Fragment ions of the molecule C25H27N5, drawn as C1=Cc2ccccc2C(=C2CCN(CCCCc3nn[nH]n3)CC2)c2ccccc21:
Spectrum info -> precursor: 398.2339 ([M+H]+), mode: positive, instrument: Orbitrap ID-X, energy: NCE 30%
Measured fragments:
# 30-100%
328.2060 [C24H26N+], 97.0755
# 5-30%
286.1592 [C21H20N+], 140.1176, 84.0802 [C5H10N+], 99.0911, 370.2280, 274.1590 [C20H20N+]
